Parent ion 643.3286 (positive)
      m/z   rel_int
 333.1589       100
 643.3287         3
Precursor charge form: [2M+Na]+. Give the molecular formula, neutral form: C16H23FN2O3. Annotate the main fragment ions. 333.1589 C16H23FN2NaO3+. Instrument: Bruker timsTOF Pro 2. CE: 20/40/60 eV combined. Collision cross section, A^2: 251.5.
